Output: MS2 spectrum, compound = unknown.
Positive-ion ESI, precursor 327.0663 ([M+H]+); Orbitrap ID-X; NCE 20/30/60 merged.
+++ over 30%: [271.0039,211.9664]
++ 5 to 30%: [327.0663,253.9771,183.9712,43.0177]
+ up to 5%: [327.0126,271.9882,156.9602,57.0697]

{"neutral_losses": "C4H8 (butene) to 271.0039", "formula": "C15H16Cl2N2O2", "smiles": "c1(C)onc(-c2c(Cl)cccc2Cl)c1C(=O)NC(C)(C)C"}
